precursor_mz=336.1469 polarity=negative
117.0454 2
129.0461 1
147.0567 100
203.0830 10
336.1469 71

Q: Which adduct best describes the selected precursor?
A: [M-H]-
Q: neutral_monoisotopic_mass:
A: 337.1539
Q: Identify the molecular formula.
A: C18H19N5O2
Q: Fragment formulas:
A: 203.0830 C11H11N2O2-; 147.0567 C8H7N2O-
Q: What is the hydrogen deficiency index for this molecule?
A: 12
Q: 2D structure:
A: c12ncncc1CCN(C(C)C(=O)N1CC(=O)Nc3ccccc31)C2
Q: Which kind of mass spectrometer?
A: Bruker timsTOF Pro 2
Q: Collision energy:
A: 20 eV
Q: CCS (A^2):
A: 178.3
